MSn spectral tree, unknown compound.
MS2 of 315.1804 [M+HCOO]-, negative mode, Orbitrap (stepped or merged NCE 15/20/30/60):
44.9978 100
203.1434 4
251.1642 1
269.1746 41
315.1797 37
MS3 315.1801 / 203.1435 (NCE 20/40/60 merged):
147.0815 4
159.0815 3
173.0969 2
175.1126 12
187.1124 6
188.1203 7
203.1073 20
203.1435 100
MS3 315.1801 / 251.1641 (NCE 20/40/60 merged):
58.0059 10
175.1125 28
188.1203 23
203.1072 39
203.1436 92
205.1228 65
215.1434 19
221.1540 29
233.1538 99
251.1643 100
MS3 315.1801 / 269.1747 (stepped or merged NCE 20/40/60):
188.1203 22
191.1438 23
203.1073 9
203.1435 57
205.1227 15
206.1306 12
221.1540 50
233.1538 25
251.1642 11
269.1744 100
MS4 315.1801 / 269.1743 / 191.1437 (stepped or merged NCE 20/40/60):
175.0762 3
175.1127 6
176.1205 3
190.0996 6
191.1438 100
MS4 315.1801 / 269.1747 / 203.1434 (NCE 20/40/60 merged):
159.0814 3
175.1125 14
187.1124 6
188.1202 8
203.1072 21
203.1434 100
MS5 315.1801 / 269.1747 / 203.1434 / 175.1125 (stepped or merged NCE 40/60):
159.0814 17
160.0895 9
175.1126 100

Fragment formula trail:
C16H27O6-, minus C2H8O5 gives C14H19O-
C16H27O6-, minus CH4O3 gives C15H23O3-
C16H27O6-, minus CH2O2 gives C15H25O4-, minus C2H6O3 gives C13H19O-
C16H27O6-, minus CH2O2 gives C15H25O4-, minus CH6O3 gives C14H19O-, minus C2H4 gives C12H15O-
Formula: C15H26O4
Smiles: CC1(C)CCCC2(C)C1C(O)C=C(CO)C2(O)CO
Name: 12-Hydroxy-6-epi-albrassitriol
